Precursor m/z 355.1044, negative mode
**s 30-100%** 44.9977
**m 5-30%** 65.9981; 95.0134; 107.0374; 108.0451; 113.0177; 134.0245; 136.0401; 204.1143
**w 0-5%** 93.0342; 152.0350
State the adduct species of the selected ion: [M+HCOO]-
Which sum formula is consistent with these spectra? C16H14N4O3
Identify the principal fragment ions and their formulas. 152.0350 C7H6NO3-, 136.0401 C7H6NO2-, 134.0245 C7H4NO2-, 108.0451 C6H6NO-, 44.9977 CHO2-
Which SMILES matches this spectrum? O=C(NCc1cnn2ccccc12)Nc1ccc2c(c1)OCO2
Instrument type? Orbitrap ID-X
Energy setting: 60% (normalized)
